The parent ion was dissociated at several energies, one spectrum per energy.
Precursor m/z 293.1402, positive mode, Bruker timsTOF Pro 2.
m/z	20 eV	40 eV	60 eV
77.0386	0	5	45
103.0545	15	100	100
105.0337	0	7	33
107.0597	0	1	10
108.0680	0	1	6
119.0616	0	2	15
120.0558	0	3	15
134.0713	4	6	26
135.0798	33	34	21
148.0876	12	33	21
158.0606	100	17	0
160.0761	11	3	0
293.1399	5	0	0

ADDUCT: [M+H]+
FRAGMENTS: 160.0761 C10H10NO+, 158.0606 C10H8NO+, 148.0876 C8H10N3+, 134.0713 C7H8N3+, 120.0558 C6H6N3+, 119.0616 C7H7N2+, 107.0597 C6H7N2+, 77.0386 C6H5+
FORMULA: C17H16N4O
SMILES: c1ccc(-c2cnc(CN3CCc4cncnc4C3)o2)cc1
NAME: 5-phenyl-2-({5H,6H,7H,8H-pyrido[3,4-d]pyrimidin-7-yl}methyl)-1,3-oxazole
